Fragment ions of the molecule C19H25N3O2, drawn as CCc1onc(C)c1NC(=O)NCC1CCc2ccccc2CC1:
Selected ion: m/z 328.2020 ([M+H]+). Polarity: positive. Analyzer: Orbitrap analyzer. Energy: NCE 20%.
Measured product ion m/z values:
86.0597 100 C4H8NO+
127.0862 42 C6H11N2O+
110.0597 25 C6H8NO+
58.0649 7 C3H8N+
328.2019 5 C19H26N3O2+
159.1165 5 C12H15+
100.0753 3 C5H10NO+
